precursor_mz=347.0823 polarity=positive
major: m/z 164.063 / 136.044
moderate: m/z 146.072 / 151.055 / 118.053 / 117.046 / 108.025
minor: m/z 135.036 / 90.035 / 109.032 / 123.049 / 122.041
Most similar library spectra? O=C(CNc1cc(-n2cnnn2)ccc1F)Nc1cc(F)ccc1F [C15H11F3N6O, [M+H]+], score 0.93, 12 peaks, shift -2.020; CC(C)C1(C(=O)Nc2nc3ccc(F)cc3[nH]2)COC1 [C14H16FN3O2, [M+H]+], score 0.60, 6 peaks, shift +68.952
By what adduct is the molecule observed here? [M+H]+
Formulas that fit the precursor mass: C9H20Cl2N6O2S (+1.4 ppm), C15H12ClFN6O (+1.5 ppm), C10H17F3N4O2S2 (+1.5 ppm), C11H20ClFN2O5S (-4.4 ppm); 112 CHNOPSFCl formulas within 10 ppm
From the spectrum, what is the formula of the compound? C15H12ClFN6O
Key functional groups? amide; aniline nitrogen; benzene ring; aryl fluoride; aryl chloride
Candidate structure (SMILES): O=C(CNc1cc(-n2cnnn2)ccc1F)Nc1ccccc1Cl
Instrument: Bruker timsTOF Pro 2
Collision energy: 20/40/60 eV combined
Collision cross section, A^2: 183.5
